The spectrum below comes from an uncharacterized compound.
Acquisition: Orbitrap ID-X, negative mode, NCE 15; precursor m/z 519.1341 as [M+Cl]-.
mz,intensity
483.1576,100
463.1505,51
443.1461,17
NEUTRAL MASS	484.1657
FRAGMENTS	483.1576 C24H22F3N6S-; 463.1505 C24H21F2N6S-; 443.1461 C24H20FN6S-
FORMULA	C24H23F3N6S
RDBE	15
GROUPS	tertiary amine; nitrile; benzene ring; indole; piperidine; thiophene; pyrimidine
SMILES	Cc1c(CN2CCC(Nc3ncnc4sc(CC(F)(F)F)cc34)CC2)ccc2[nH]c(C#N)cc12
